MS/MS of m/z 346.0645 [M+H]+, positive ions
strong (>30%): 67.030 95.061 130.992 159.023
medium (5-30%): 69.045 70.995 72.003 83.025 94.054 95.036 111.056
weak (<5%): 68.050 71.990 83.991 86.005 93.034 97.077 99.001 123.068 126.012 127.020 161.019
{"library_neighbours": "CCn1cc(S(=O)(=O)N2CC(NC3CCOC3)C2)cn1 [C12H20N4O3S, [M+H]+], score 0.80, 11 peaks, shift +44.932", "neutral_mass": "345.0565", "candidate_formulas": "C14H14F2NO5P (-1.6 ppm), C11H15N5O4S2 (+2.0 ppm), C15H12F4NO2P (+8.8 ppm); 107 CHNOPSFCl formulas within 10 ppm", "formula": "C11H15N5O4S2", "smiles": "CCn1cc(S(=O)(=O)Nc2nnc(CCC(=O)OC)s2)cn1", "instrument": "Bruker timsTOF Pro 2", "collision_energy": "60 eV", "ccs": "178.7"}
